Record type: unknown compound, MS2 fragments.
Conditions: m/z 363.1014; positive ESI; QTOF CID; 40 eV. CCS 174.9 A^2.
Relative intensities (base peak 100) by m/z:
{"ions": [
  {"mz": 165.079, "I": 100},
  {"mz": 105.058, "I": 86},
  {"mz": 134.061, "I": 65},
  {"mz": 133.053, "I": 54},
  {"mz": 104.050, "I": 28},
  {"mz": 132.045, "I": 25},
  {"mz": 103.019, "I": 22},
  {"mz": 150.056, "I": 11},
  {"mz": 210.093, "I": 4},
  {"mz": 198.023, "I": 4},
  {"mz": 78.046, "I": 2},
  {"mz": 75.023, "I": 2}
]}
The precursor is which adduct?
[M+H]+
Suggest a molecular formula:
C17H18N2O5S
Canonical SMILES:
CNC(=O)c1ccc(S(=O)(=O)N(C)c2ccccc2C(=O)OC)cc1
